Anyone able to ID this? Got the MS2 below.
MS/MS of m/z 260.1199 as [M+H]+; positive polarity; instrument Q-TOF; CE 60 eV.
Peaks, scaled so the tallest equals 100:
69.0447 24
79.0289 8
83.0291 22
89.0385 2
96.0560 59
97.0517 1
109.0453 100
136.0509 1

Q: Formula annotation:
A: C14H14FN3O
Q: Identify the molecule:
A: 3-(3-fluorophenyl)-2-methyl-N-(pyrazin-2-yl)propanamide
Q: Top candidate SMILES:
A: CC(Cc1cccc(F)c1)C(=O)Nc1cnccn1
